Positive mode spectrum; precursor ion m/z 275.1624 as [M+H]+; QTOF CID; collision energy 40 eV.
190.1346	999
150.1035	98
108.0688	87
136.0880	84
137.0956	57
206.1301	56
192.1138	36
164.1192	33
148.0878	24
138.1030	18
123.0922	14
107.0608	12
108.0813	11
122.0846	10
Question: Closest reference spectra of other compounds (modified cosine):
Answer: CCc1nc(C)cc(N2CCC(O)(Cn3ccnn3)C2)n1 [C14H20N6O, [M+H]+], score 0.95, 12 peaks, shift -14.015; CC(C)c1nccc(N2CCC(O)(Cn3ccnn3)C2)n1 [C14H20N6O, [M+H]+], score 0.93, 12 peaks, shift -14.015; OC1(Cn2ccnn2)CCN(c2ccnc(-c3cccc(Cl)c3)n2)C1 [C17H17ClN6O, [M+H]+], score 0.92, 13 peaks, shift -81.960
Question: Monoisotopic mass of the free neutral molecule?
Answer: 274.1542
Question: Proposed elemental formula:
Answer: C13H18N6O
Question: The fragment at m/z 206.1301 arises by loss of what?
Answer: C2H3N3
Question: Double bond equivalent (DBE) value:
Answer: 8
Question: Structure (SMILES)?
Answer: Cc1cc(N2CCC(O)(Cn3ccnn3)C2)nc(C)n1
